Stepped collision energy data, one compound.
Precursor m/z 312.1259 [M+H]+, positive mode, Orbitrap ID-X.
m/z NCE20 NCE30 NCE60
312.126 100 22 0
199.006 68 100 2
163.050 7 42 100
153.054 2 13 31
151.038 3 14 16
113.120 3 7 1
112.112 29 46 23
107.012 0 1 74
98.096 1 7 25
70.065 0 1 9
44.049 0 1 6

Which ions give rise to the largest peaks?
199.006 C8H7O4S+, 112.112 C7H14N+, 107.012 C6H3O2+, 98.096 C6H12N+
Formula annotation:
C15H21NO4S
Structure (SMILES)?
CC1CC(C)CN(S(=O)(=O)c2ccc3c(c2)OCCO3)C1
Compound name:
1-(2,3-dihydro-1,4-benzodioxin-6-ylsulfonyl)-3,5-dimethylpiperidine
